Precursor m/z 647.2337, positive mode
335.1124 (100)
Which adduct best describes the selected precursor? [2M+Na]+
What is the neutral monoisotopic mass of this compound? 312.1222
Top-ranked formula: C16H16N4O3
Instrument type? Bruker timsTOF Pro 2
Which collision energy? 20 eV
Collision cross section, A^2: 248.5
